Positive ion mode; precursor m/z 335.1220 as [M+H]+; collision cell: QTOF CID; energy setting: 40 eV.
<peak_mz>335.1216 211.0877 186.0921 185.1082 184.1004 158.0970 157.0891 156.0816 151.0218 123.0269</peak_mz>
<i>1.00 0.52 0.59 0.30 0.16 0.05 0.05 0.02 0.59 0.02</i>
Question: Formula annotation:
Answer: C20H18N2OS
Question: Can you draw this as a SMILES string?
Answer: Cc1cc(NC(=O)c2cc3c(s2)CCC3)ccc1-c1ccncc1
